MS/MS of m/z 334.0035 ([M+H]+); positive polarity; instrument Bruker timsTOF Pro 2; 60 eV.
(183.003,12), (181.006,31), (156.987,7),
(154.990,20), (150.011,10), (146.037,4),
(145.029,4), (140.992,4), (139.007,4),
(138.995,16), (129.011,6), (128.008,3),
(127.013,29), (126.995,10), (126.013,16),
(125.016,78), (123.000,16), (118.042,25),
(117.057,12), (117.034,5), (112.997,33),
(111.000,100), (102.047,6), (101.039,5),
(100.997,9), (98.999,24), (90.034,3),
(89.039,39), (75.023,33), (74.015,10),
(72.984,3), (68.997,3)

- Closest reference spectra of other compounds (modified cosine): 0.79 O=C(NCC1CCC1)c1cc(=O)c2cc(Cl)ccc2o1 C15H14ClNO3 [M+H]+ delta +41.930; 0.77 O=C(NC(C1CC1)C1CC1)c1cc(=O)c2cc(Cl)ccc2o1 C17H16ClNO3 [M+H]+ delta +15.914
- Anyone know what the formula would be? C16H9Cl2NO3
- Assign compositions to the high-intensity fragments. 181.006 C9H6ClO2+, 138.995 C7H4ClO+, 125.016 C7H6Cl+, 111.000 C6H4Cl+, 102.047 C8H6+, 101.039 C8H5+, 75.023 C6H3+, 74.015 C6H2+
- Compound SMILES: O=C(Nc1ccccc1Cl)c1cc(=O)c2cc(Cl)ccc2o1
